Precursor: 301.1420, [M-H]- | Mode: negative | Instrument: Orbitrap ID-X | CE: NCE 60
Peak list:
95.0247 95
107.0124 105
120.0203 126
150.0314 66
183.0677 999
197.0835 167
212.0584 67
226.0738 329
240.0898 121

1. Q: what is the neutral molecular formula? C14H18N6O2
2. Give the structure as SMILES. c12c(C)noc1ncnc2N(CCO)Cc1ccnn1CC
